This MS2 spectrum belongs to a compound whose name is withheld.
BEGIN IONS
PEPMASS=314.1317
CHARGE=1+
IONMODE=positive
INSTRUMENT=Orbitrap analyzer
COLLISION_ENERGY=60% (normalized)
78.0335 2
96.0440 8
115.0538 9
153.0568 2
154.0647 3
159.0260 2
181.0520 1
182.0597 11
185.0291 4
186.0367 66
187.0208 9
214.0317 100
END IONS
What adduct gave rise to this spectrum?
[M+H]+
Neutral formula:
C17H19N3OS
Tentative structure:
CN1CCN(C(=O)c2cccnc2Sc2ccccc2)CC1
